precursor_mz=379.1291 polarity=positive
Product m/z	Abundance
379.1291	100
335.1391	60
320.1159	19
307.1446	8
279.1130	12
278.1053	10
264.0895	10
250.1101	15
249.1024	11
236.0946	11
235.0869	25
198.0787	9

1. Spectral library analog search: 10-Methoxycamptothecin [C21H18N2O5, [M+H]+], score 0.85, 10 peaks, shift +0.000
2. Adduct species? [M+H]+
3. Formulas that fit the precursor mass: C21H18N2O5 (+0.7 ppm), C11H16F2N8O5 (+1.7 ppm), C22H14N6O (-2.9 ppm); 66 CHNOPSFCl formulas within 5 ppm
4. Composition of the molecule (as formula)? C21H18N2O5
5. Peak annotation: 335.1391 C20H19N2O3+; 320.1159 C19H16N2O3+; 235.0869 C15H11N2O+
6. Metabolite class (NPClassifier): Alkaloids > Tryptophan alkaloids
7. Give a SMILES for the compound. CCC1(O)C(=O)OCc2c1cc1n(c2=O)Cc2cc3c(OC)cccc3nc2-1
8. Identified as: 9-Methoxycamptothecin
9. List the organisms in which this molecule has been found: Nothapodytes nimmoniana, Ophiorrhiza pumila, Mappia foetida, among others
10. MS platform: Orbitrap ID-X
11. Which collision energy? stepped or merged NCE 20/45/60
